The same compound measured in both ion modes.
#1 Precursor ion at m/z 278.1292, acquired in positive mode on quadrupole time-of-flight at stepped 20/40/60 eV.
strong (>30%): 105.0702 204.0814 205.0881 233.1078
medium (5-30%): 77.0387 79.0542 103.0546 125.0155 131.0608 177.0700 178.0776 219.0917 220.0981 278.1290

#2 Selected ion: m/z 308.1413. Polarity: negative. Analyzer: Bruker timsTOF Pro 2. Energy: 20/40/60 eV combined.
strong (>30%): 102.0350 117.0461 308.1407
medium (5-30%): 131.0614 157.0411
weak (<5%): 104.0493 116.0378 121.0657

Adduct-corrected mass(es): 309.1481 from 278.1292 as [M+H-CH3OH]+, 309.1486 from 308.1413 as [M-H]-.
FORMULA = C18H19N3O2
FRAGMENTS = from the [M-H]- precursor, 157.0411 C9H5N2O-; 131.0614 C8H7N2-; 117.0461 C7H5N2-; 102.0350 C7H4N-
SMILES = COCc1cccc(CNC(=O)CNc2ccc(C#N)cc2)c1
